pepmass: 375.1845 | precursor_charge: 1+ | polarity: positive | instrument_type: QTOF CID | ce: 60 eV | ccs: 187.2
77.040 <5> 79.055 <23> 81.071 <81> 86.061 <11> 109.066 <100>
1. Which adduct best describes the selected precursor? [M+H]+
2. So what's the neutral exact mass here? 374.1761
3. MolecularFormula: C21H27ClN2O2
4. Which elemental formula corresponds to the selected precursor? C21H28ClN2O2+
5. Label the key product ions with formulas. 109.066 C7H9O+, 81.071 C6H9+, 79.055 C6H7+
6. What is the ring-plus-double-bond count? 9
7. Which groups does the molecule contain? amide; lactam; benzene ring; aryl chloride
8. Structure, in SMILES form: C(=O)(C1CCCCC1N1CCCC1=O)N1CC(Cc2ccccc2Cl)C1
9. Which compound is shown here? rac-1-[(1R,2S)-2-{3-[(2-chlorophenyl)methyl]azetidine-1-carbonyl}cyclohexyl]pyrrolidin-2-one
